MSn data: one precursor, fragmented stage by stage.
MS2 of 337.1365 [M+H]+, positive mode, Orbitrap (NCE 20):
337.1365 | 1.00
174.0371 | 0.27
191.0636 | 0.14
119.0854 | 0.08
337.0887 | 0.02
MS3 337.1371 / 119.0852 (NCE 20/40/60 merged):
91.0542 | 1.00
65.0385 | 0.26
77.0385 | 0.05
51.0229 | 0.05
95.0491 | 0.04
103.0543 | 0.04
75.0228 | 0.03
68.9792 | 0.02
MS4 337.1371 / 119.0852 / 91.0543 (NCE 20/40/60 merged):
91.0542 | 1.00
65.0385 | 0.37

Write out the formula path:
C20H21N2OS+, minus C11H10N2OS gives C9H11+, minus C2H4 gives C7H7+
1. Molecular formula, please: C20H20N2OS
2. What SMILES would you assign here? CCC(C(=O)NCc1cccnc1-c1ccsc1)c1ccccc1
